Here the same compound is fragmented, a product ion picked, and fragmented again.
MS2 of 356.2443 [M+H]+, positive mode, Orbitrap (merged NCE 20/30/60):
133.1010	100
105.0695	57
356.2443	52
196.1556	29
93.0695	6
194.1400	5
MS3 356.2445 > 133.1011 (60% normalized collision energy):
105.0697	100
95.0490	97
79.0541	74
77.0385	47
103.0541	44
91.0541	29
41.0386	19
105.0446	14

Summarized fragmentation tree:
C20H30N5O+ -(C10H17N5O)-> C10H13+
1. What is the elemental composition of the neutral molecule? C20H29N5O
2. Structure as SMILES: Cc1ccc(C(C)(C)C(=O)N2CCC(c3nc(N(C)C)n[nH]3)CC2)cc1
